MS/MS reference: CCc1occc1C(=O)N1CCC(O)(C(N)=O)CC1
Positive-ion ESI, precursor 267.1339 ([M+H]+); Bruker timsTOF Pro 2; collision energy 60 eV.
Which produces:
123.045:100 108.022:70 80.027:41 95.050:16
